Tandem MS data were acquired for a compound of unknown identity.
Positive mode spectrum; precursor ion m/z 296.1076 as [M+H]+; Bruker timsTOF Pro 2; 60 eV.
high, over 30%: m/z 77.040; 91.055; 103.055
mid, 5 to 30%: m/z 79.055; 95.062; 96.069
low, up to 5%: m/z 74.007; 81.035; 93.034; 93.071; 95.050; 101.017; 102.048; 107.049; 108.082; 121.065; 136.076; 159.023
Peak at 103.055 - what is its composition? C8H7+
Top-ranked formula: C13H17N3O3S
Which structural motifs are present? sulfonamide; pyrrolidine; furan; imidazole
Suggested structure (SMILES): C1(c2ccco2)CCCN1S(=O)(=O)c1cn(C)c(C)n1
